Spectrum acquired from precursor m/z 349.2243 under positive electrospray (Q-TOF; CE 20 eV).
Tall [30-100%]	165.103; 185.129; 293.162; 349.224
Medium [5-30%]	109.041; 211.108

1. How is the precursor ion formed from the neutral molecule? [M+H]+
2. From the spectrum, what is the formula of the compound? C18H28N4O3
3. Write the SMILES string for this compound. CC(=O)N1CCOC2CCN(C(=O)c3cn(C(C)(C)C)nc3C)CC21
